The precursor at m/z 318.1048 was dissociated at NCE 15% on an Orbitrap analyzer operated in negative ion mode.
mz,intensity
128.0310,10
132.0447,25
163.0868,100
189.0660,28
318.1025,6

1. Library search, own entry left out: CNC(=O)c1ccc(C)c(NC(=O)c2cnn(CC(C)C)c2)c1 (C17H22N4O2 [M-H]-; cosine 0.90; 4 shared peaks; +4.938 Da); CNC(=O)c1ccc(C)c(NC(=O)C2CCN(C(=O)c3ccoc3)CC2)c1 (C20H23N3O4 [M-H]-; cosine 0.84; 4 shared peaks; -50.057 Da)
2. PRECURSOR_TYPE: [M-H]-
3. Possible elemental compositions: C10H20ClF2N3O4 (+3.2 ppm), C22H13N3 (+3.5 ppm), C16H15F2N3O2 (-3.6 ppm), C10H23ClFN3O3S (-3.7 ppm), C7H17F3N7O2P (-4.0 ppm); 28 CHNOPSFCl formulas within 5 ppm
4. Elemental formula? C16H15F2N3O2
5. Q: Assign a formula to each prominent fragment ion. 189.0660 C10H9N2O2-, 163.0868 C9H11N2O-, 132.0447 C8H6NO-, 128.0310 C6H4F2N-
6. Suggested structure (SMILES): CNC(=O)Cc1ccc(NC(=O)Nc2c(F)cccc2F)cc1
